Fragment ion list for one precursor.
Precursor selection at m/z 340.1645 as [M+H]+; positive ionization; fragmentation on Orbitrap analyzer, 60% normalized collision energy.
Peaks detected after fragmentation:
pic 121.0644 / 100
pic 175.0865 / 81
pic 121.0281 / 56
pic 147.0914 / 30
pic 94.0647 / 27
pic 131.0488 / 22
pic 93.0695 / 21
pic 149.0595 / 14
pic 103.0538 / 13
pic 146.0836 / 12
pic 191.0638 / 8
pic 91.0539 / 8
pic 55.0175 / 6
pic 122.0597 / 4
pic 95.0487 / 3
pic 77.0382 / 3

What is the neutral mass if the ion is [M+H]+? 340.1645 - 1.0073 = 339.1572 Da.
There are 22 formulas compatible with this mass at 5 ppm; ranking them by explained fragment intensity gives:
C13H22N7O2P -0.1 ppm, 98%
C12H18FN9O2 +1.4 ppm, 98%
C19H21N3O3 -3.1 ppm, 98%
C14H22ClN7O -0.6 ppm, 84%
C15H17N9O +4.8 ppm, 81%
Tied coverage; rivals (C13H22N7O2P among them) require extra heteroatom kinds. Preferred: C19H21N3O3, -3.1 ppm, RDBE 11.
Fragment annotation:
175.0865 C10H11N2O+, loss of C9H11NO2
149.0595 C9H9O2+, loss of C10H13N3O
147.0914 C9H11N2+, loss of C10H11NO3
131.0488 C9H7O+, loss of C10H15N3O2
121.0644 C8H9O+, loss of C11H13N3O2
121.0281 C7H5O2+, loss of C12H17N3O
103.0538 C8H7+, loss of C11H15N3O3
94.0647 C6H8N+, loss of C13H14N2O3
93.0695 C7H9+, loss of C12H13N3O3
Substructures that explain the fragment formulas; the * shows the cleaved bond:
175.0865 *CCc1nc(-c2ccco2)cn1C
149.0595 *C(=O)c1ccccc1OCC
121.0644 *c1ccccc1OCC
121.0281 *Oc1ccccc1C(*)=O
ID: CCOc1ccccc1C(=O)NCCc1nc(-c2ccco2)cn1C  FORMULA: C19H21N3O3
